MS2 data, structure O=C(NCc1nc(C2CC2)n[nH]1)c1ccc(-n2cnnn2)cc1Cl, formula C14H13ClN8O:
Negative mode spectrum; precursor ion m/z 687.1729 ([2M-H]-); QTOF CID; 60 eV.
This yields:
Mz 115.029 Int 5
Mz 135.067 Int 3 "C6H7N4-"
Mz 137.082 Int 6 "C6H9N4-"
Mz 149.999 Int 3
Mz 151.007 Int 51
Mz 158.035 Int 3 "C8H4N3O-"
Mz 163.062 Int 9 "C7H7N4O-"
Mz 176.002 Int 11
Mz 194.012 Int 100
Mz 259.040 Int 2 "C12H8ClN4O-"
Mz 279.100 Int 14
Mz 315.077 Int 8
CCS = 243.5
